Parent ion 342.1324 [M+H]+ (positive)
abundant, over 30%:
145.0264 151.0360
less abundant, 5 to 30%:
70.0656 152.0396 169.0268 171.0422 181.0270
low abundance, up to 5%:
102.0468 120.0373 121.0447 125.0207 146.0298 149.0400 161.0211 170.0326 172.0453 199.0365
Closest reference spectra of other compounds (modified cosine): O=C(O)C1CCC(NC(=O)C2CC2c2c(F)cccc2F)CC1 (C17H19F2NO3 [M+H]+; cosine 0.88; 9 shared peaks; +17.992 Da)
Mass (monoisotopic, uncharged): 341.1239
Q: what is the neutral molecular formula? C17H18F3NO3
The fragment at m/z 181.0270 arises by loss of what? C7H15NO3
Notes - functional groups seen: ester, amide, benzene ring, pyrrolidine, aryl fluoride
Deduced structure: CCOC(=O)C1CCCN1C(=O)C1CC1c1cc(F)c(F)c(F)c1
Known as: ethyl (2R)-1-[2-(3,4,5-trifluorophenyl)cyclopropanecarbonyl]pyrrolidine-2-carboxylate
Instrument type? Bruker timsTOF Pro 2
Collision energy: 60 eV
